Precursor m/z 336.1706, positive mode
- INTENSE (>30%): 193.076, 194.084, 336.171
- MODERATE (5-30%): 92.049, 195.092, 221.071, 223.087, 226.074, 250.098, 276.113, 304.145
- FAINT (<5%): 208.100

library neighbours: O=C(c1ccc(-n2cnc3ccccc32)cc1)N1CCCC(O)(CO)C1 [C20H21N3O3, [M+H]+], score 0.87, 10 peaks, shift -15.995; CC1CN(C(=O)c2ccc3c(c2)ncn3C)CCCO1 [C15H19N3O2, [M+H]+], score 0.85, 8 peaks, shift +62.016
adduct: [M+H]+
formula: C20H21N3O2
smiles: COC1CCCN(C(=O)c2ccc(-n3cnc4ccccc43)cc2)C1
instrument: Orbitrap ID-X
collision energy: NCE 20/60 merged
